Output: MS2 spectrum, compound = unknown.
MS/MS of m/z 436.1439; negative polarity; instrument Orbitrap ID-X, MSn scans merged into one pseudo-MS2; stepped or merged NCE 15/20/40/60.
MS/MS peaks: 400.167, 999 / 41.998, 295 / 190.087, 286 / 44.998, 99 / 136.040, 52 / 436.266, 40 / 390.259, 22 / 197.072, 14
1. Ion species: [M+Cl]-
2. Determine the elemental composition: C24H23N3O3
3. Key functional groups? amide, benzene ring, pyridine
4. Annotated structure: O=C(Nc1ccc(CNC(=O)c2ccccc2OCC2CC2)cc1)c1ccncc1
